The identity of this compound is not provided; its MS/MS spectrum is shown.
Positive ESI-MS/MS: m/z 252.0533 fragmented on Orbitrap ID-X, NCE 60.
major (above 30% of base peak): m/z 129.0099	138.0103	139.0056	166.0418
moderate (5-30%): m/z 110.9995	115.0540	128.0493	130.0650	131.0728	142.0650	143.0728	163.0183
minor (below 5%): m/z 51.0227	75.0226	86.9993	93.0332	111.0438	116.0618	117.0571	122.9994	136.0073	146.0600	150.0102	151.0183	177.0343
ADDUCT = [M+H]+
FORMULA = C11H10ClN3O2
SMILES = CCc1c(C(=O)O)nnn1-c1cccc(Cl)c1
